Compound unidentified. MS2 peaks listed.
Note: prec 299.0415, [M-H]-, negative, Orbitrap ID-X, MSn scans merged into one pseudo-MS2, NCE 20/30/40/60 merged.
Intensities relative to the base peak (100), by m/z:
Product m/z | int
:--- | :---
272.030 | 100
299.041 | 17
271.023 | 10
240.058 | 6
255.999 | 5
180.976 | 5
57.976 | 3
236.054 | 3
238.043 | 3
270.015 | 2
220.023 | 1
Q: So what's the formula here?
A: C16H13ClN2S
Q: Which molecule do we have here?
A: 7-chloro-5-(2-methylphenyl)-1,3-dihydro-2H-1,4-benzodiazepine-2-thione
Q: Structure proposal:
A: Cc1ccccc1C1=NCC(=S)Nc2ccc(Cl)cc21
